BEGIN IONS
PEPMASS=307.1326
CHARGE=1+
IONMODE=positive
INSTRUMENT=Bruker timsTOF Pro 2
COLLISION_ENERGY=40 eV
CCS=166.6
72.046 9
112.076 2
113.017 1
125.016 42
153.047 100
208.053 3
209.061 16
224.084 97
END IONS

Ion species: [M+H]+
Top-ranked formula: C15H19ClN4O
SMILES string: Cc1nncn1CCNC(=O)C(C)(C)c1cccc(Cl)c1
